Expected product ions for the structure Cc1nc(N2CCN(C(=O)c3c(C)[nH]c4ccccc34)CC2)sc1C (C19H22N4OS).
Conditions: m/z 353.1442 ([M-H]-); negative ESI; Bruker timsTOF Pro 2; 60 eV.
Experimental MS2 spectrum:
moz <- c(84.0039, 92.0381, 126.0251, 127.0221, 129.0584, 130.0660, 141.0486, 158.0596)
rel_int <- c(47, 91, 889, 25, 51, 999, 58, 41)
ann <- c(NA, "C5H4N2-", "C5H6N2S-", NA, "C9H7N-", "C9H8N-", "C6H9N2S-", "C10H8NO-")
CCS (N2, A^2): 193.9
